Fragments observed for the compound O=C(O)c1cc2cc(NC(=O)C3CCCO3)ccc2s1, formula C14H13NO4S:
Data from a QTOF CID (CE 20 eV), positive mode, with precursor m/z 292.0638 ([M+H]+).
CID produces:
71.050 = 903; 141.069 = 130; 176.019 = 82;
194.027 = 999; 274.053 = 108; 292.065 = 426
Collision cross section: 167.8
